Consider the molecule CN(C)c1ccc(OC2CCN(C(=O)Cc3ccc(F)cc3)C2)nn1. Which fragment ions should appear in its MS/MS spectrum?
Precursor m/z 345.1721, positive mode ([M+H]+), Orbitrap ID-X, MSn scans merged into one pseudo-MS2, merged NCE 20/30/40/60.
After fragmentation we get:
strong (>30%): 345.1719 [C18H22FN4O2+] 140.0816 [C6H10N3O+] 70.0648 [C4H8N+]
medium (5-30%): 206.0975 [C12H13FNO+] 192.1130 [C10H14N3O+] 125.0581 [C5H7N3O+] 109.0444 [C7H6F+] 80.0129 [C4H2NO+]
weak (<5%): 209.1397 [C10H17N4O+] 125.0707 111.0676 97.0394 [C4H5N2O+] 83.0290 82.0650 [C5H8N+] 68.0493 [C4H6N+] 44.0494 [C2H6N+]
